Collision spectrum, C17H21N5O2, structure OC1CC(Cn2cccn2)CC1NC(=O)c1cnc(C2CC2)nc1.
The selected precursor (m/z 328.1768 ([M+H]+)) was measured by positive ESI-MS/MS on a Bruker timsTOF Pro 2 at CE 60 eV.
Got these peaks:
# high (over 30%)
77.0394 [C6H5+],92.0502 [C6H6N+],119.0610 [C7H7N2+]
# mid (5 to 30%)
69.0456 [C3H5N2+],79.0551 [C6H7+],93.0469 [C5H5N2+],118.0532 [C7H6N2+],147.0558 [C8H7N2O+]
CCS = 184.6
